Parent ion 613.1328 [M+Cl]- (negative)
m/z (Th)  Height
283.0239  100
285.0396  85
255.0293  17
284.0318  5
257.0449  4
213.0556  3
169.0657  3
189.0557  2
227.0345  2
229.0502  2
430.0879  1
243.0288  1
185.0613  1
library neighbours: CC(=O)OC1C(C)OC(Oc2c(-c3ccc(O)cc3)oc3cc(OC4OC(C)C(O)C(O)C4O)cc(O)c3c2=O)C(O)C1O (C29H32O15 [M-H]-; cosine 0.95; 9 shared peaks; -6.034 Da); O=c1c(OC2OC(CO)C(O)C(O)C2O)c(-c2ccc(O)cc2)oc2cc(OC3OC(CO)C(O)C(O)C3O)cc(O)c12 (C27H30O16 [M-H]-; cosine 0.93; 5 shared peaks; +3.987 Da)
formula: C27H30O14
precursor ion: C27H30ClO14-
rdbe: 13
class: Flavonoids / Flavonoid glycosides
groups: phenol; alcohol; glycoside; benzene ring
smiles: CC1OC(Oc2cc(O)c3c(=O)c(OC4OC(C)C(O)C(O)C4O)c(-c4ccc(O)cc4)oc3c2)C(O)C(O)C1O
name: Kaempferitrin
reported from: Arabidopsis thaliana, Chenopodiastrum murale, Justicia spicigera and others
instrument: Orbitrap ID-X
collision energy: 60% (normalized)
